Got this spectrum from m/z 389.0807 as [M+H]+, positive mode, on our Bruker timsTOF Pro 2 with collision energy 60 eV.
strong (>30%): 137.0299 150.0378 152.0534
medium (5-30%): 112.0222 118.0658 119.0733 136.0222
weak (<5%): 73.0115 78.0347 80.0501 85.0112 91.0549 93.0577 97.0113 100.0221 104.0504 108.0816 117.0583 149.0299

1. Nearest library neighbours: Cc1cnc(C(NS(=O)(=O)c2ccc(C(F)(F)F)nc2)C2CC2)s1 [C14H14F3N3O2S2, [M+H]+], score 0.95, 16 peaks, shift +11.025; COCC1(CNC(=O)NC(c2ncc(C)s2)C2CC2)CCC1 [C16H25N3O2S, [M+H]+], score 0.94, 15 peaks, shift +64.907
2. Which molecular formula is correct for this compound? C16H18F2N2O3S2
3. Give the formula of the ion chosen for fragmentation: C16H19F2N2O3S2+
4. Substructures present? sulfonamide; benzene ring; thiazole
5. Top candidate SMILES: Cc1cnc(C(NS(=O)(=O)c2ccc(OCC(F)F)cc2)C2CC2)s1
